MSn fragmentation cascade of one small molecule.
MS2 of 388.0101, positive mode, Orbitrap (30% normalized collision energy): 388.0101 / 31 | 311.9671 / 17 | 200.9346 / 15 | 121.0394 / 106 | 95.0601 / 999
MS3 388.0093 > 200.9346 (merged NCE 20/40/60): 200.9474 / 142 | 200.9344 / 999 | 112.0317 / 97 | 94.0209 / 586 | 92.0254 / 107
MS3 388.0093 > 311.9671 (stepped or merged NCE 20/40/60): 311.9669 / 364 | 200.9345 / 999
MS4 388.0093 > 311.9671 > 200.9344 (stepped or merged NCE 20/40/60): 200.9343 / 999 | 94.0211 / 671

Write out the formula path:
C17H12BrFN3O2+ -(C10H9N3O)-> C7H3BrFO+
1. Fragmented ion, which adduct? [M+H]+
2. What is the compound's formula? C17H11BrFN3O2
3. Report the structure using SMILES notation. O=C(Nc1cccnc1)c1cc(C(=O)c2c(F)cccc2Br)c[nH]1
4. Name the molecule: ERK5-IN-2
